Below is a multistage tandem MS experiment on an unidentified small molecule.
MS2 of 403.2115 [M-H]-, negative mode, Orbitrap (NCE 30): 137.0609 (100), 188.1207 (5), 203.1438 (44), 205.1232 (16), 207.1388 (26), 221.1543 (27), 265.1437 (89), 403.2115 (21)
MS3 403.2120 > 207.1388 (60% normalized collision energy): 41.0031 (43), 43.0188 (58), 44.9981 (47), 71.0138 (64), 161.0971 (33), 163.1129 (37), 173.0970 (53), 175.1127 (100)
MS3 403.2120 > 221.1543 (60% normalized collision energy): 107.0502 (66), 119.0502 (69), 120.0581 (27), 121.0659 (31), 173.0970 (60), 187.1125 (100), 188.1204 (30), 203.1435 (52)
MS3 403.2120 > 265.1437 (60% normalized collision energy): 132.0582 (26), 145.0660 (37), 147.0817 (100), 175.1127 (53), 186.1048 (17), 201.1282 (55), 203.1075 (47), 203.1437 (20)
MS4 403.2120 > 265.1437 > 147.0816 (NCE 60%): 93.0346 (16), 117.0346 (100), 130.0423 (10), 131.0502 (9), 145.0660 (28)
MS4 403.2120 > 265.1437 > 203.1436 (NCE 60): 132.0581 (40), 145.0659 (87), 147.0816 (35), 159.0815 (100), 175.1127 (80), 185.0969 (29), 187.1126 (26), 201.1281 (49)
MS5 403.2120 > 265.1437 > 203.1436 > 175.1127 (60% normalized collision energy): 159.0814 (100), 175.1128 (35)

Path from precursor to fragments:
C23H31O6- -(C10H12O4)-> C13H19O2-
C23H31O6- -(C9H10O4)-> C14H21O2-
C23H31O6- -(C8H10O2)-> C15H21O4- -(C5H10O3)-> C10H11O-
C23H31O6- -(C8H10O2)-> C15H21O4- -(CH2O3)-> C14H19O- -(C2H4)-> C12H15O-
Predicted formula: C23H32O6. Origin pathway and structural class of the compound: Terpenoids > Sesquiterpenoids. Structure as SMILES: CC=CC=CC=CC(=O)OC1C=C(CO)C(O)(C(=O)O)C2(C)CCCC(C)(C)C12. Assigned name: Ustusoic acid A.
